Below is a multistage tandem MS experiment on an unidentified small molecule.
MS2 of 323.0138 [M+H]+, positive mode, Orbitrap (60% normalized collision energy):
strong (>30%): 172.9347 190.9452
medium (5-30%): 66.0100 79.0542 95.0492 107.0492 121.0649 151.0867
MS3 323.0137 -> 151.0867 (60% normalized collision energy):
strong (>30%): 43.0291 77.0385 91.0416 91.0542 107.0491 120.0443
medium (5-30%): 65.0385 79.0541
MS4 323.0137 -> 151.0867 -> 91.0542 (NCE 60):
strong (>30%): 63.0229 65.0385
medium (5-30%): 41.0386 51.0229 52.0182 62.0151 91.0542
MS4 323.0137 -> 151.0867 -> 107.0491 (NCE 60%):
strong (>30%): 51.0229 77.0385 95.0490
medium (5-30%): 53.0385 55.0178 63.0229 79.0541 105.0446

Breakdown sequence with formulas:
C12H12BrN4O2+ -(C4HBrN2O)-> C8H11N2O+ -(CH4N2O)-> C7H7+
C12H12BrN4O2+ -(C4HBrN2O)-> C8H11N2O+ -(CH4N2)-> C7H7O+
Based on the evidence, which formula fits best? C12H11BrN4O2
Suggested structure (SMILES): COc1ccccc1C=NNC(=O)c1[nH]ncc1Br
